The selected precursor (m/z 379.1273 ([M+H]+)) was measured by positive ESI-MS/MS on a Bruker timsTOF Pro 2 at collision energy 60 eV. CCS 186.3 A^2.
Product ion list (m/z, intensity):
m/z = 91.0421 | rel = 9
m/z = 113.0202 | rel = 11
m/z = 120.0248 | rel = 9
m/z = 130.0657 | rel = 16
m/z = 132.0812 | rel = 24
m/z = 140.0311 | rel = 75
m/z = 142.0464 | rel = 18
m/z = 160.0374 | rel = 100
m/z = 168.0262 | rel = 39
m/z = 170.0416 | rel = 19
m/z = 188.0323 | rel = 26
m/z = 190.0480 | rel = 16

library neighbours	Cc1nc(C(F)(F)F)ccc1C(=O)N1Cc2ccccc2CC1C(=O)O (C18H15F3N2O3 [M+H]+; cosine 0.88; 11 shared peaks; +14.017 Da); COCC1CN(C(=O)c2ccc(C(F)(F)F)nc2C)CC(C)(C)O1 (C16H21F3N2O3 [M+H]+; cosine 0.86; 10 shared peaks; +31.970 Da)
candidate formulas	C17H22F3O4P (-2.0 ppm), C19H17F3N2O3 (+2.4 ppm), C21H24ClFOS (-5.3 ppm), C22H22N2S2 (-6.4 ppm), C22H14N6O (-7.6 ppm); 137 CHNOPSFCl formulas within 10 ppm
formula	C19H17F3N2O3
fragments	188.0323 C8H5F3NO+, 170.0416 C8H6F2NO+, 160.0374 C7H5F3N+, 140.0311 C7H4F2N+, 132.0812 C9H10N+
smiles	COC(=O)C1c2ccccc2CCN1C(=O)c1ccc(C(F)(F)F)nc1C
